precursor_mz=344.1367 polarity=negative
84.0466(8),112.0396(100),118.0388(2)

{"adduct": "[M+HCOO]-", "neutral_mass": "299.1382", "candidate_formulas": "C15H17N5O2 (+0.9 ppm), C12H18FN5O3 (-2.9 ppm), C9H19F2N5O4 (-6.7 ppm), C11H23ClFN3O3 (-9.0 ppm); 25 CHNOPSFCl formulas within 10 ppm", "formula": "C15H17N5O2", "precursor_ion": "C16H18N5O4-", "fragments": "112.0396 C5H6NO2-, 84.0466 C4H6NO-", "groups": "amide, lactam, nitrile, pyridine", "smiles": "CNC(=O)C1CC(=O)N(C2CN(c3ccncc3C#N)C2)C1", "instrument": "Bruker timsTOF Pro 2", "collision_energy": "40 eV", "ccs": "180.5"}
